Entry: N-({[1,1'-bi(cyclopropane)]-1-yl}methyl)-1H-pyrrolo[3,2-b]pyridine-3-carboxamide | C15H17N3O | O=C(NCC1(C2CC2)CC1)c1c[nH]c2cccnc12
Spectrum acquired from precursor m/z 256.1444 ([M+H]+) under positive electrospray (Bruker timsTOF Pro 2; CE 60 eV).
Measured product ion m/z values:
63.023 3 C5H3+
67.054 2 C5H7+
77.039 3 C6H5+
82.065 2 C5H8N+
90.034 42 C6H4N+
117.045 100 C7H5N2+
144.055 4 C8H6N3+
145.040 73 C8H5N2O+
Ion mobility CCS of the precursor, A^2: 159.0
